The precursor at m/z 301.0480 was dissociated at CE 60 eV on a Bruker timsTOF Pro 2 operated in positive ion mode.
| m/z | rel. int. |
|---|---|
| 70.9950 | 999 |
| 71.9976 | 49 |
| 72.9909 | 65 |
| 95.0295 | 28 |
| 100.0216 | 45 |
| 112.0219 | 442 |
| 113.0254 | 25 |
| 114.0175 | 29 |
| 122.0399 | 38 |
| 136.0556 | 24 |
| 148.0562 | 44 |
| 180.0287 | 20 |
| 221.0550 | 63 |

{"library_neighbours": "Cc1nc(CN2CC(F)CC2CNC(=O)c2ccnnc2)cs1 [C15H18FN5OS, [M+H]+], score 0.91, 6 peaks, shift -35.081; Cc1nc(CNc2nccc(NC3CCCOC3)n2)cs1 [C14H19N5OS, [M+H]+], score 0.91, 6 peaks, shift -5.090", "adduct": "[M+H]+", "formula": "C12H13FN2O2S2", "smiles": "Cc1nc(CN(c2ccc(F)cc2)S(C)(=O)=O)cs1"}
